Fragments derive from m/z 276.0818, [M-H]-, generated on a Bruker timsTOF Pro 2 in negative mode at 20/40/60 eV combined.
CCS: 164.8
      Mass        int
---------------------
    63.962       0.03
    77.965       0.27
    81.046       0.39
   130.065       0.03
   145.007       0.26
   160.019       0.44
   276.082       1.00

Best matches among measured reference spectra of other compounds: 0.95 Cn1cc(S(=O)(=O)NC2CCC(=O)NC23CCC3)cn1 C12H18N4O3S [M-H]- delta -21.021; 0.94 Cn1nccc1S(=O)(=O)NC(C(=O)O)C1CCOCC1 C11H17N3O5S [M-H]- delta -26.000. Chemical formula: C13H15N3O2S. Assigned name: N-(2,3-dihydro-1H-inden-1-yl)-1-methyl-1H-pyrazole-4-sulfonamide. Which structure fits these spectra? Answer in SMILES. Cn1cc(S(=O)(=O)NC2CCc3ccccc32)cn1.
